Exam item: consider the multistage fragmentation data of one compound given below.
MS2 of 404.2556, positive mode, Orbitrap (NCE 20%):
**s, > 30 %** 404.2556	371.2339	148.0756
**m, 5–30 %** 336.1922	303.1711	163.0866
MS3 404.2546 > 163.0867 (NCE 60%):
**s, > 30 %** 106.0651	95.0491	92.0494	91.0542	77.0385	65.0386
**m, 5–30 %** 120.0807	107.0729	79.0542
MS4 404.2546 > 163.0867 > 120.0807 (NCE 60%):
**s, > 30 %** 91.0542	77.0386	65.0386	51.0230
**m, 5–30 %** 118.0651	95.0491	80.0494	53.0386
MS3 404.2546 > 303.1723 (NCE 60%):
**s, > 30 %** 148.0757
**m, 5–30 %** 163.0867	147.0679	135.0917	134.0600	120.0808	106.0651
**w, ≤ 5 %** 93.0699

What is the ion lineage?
C22H34N3O4+ -(C13H23NO3)-> C9H11N2O+ -(CHNO)-> C8H10N+
C22H34N3O4+ -(C5H11NO)-> C17H23N2O3+
adduct	[M+H]+
formula	C22H33N3O4
smiles	O=C(CCc1ccc(CNC(C(=O)OC2CCCC2)C2CCCCC2)cn1)NO
name	HDAC-IN-3
